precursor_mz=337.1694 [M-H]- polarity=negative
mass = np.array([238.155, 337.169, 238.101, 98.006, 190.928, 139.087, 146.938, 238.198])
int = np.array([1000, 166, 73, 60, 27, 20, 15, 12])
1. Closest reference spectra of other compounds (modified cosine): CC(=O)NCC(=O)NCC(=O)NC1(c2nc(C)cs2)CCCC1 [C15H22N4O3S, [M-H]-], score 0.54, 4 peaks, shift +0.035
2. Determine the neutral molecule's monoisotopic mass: 338.1776
3. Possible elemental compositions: C13H24F2N4O4 (+0.3 ppm), C15H28ClFN2O3 (-1.7 ppm), C16H26N4O2S (-2.9 ppm), C17H32Cl2O2 (-3.7 ppm); 18 CHNOPSFCl formulas within 5 ppm
4. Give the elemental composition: C16H26N4O2S
5. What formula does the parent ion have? C16H25N4O2S-
6. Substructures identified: urea, piperidine, thiophene
7. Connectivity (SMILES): CC(C)(C)NC(=O)N1CCC(CNC(=O)Nc2cccs2)CC1
8. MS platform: Orbitrap ID-X
9. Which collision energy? 15% (normalized)
